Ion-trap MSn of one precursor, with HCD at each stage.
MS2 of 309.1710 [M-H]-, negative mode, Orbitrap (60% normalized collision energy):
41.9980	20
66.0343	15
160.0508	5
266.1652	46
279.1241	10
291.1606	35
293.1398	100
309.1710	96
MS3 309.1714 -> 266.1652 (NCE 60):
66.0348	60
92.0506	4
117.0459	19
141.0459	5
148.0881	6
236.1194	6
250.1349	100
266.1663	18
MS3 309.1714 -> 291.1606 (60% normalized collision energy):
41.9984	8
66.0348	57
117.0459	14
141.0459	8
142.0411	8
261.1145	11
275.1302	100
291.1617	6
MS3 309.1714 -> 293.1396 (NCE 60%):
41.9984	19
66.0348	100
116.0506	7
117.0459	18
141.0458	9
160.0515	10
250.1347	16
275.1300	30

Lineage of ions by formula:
C18H21N4O- -(CHNO)-> C17H20N3-
C18H21N4O- -(H2O)-> C18H19N4-
C18H21N4O- -(CH4)-> C17H17N4O-
Q: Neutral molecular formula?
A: C18H22N4O
Q: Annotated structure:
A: CC(C)(C)c1cc(Nc2ccc(C(N)=O)cc2)nc(C2CC2)n1
Q: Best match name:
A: 4-[(6-tert-butyl-2-cyclopropylpyrimidin-4-yl)amino]benzamide
